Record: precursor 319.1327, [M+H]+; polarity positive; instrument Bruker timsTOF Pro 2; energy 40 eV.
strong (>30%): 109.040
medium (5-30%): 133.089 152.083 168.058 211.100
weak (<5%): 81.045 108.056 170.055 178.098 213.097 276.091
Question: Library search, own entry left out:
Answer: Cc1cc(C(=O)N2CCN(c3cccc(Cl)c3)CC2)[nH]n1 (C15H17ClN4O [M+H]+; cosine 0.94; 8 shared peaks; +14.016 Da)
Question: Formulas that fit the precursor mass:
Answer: C16H19ClN4O (+2.2 ppm), C16H27ClS2 (+3.6 ppm), C18H19FO4 (-4.1 ppm), C9H16ClFN10 (+7.0 ppm), C19H15FN4 (-8.3 ppm); 56 CHNOPSFCl formulas within 10 ppm
Question: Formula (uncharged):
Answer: C16H19ClN4O
Question: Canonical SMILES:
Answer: Cc1[nH]cnc1C(=O)N1CCN(c2cccc(Cl)c2C)CC1
